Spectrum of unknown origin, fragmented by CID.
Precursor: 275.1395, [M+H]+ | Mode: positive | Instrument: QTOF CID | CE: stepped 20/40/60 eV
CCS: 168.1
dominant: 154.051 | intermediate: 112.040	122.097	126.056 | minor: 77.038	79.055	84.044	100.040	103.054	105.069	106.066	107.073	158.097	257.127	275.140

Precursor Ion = C15H19N2O3+
Formula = C15H18N2O3
Smiles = Cc1ccc(NC(=O)CCN2C(=O)CCC2=O)cc1C
Name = N-(3,4-dimethylphenyl)-3-(2,5-dioxopyrrolidin-1-yl)propanamide
